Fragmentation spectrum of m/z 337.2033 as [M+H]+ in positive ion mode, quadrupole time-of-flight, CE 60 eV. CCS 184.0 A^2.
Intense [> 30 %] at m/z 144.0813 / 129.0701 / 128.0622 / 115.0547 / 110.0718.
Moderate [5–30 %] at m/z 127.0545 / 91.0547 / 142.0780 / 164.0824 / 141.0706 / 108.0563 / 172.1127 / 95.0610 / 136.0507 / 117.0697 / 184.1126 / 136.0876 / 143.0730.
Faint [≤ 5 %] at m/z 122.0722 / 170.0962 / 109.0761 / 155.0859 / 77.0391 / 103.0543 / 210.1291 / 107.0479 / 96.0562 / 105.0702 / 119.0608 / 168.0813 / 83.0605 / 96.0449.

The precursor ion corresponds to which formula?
C20H25N4O+
What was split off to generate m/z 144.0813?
C10H15N3O
Which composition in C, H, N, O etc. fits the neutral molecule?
C20H24N4O
Proposed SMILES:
Cn1cc(N2CCC(N3Cc4ccccc4C4(CCC4)C3)C2=O)cn1
